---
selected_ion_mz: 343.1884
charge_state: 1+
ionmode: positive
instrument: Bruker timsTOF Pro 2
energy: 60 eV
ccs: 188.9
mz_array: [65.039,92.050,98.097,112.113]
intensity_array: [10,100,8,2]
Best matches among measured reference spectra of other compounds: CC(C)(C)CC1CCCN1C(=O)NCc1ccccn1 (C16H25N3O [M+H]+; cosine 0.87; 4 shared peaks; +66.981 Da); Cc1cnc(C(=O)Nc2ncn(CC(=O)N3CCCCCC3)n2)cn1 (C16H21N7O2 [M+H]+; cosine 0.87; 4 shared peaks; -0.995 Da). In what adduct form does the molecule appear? [M+H]+. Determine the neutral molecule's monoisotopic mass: 342.1804. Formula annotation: C17H22N6O2. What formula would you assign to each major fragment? 98.097 C6H12N+; 92.050 C6H6N+; 65.039 C5H5+. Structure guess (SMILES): Cc1cccc(C(=O)Nc2ncn(CC(=O)N3CCCCCC3)n2)n1. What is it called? N-{1-[2-(azepan-1-yl)-2-oxoethyl]-1H-1,2,4-triazol-3-yl}-6-methylpyridine-2-carboxamide.
